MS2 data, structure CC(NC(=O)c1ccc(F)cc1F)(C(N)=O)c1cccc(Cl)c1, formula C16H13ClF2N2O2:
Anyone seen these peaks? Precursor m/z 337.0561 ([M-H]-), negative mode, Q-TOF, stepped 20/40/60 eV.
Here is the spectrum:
93.0137|38
93.0156|19
180.0222|12
259.0215|100
274.0413|38
274.0473|36
294.0501|46
294.0571|26
CCS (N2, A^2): 174.4
